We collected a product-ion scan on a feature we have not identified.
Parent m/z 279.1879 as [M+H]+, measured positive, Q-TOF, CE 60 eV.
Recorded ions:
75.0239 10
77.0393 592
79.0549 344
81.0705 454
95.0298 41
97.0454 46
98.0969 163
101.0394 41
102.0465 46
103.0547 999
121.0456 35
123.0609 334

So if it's [M+H]+, the molecule itself is 279.1879 - 1.0073 = 278.1806 Da.
With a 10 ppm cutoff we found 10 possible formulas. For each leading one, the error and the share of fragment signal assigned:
C13H24F2N2O2 +0.1 ppm, 56%
C18H27Cl +1.8 ppm, 79%
C16H26N2S -3.8 ppm, 85%
C16H23FN2O +4.2 ppm, 100%
C19H22N2 +8.4 ppm, 85%
Second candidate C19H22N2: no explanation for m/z 123.0609. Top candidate C16H23FN2O: C8H8F+.
The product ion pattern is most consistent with C16H23FN2O (mass error +4.2 ppm, RDBE 6).
Sub-formulas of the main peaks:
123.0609 C8H8F+, loss of C8H16N2O
121.0456 C8H6F+, loss of C8H18N2O
103.0547 C8H7+, loss of C8H17FN2O
102.0465 C8H6+, loss of C8H18FN2O
98.0969 C6H12N+, loss of C10H12FNO
97.0454 C6H6F+, loss of C10H18N2O
95.0298 C6H4F+, loss of C10H20N2O
81.0705 C6H9+, loss of C10H15FN2O
Here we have N-(4-{[2-(4-fluorophenyl)ethyl]amino}cyclohexyl)acetamide, C16H23FN2O, whose SMILES is c1cc(F)ccc1CCNC1CCC(NC(C)=O)CC1.
